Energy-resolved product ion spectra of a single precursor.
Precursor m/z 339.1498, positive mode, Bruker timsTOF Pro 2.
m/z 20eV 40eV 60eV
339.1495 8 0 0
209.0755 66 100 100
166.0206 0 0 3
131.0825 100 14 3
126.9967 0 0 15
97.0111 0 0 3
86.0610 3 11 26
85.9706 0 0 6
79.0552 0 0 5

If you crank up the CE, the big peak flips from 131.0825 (C5H11N2O2+) to 209.0755 (C10H13N2OS+).
1. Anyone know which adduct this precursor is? [M+H]+
2. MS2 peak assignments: 209.0755 C10H13N2OS+, 131.0825 C5H11N2O2+, 126.9967 C4H3N2OS+, 86.0610 C4H8NO+
3. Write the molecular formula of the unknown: C15H22N4O3S
4. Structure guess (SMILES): NC(=O)C1CN(C(=O)Nc2ncc(C3CCCCC3)s2)CCO1
